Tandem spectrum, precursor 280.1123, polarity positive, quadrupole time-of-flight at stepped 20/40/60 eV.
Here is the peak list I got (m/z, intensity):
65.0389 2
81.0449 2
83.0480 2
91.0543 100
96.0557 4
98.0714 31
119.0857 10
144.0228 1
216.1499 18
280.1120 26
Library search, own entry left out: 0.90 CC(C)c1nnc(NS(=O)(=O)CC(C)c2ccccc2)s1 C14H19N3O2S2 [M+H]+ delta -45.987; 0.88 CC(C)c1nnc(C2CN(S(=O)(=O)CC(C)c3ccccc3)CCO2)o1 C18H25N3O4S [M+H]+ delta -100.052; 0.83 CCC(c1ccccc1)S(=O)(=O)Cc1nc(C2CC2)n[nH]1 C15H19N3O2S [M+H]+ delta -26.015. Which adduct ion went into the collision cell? [M+H]+. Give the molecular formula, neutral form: C13H17N3O2S. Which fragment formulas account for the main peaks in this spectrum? 119.0857 C9H11+; 98.0714 C4H8N3+; 96.0557 C4H6N3+; 91.0543 C7H7+. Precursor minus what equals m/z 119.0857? C4H7N3O2S. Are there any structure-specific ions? 91.0543 = benzyl/tropylium. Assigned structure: CC(CS(=O)(=O)Nc1ccnn1C)c1ccccc1.
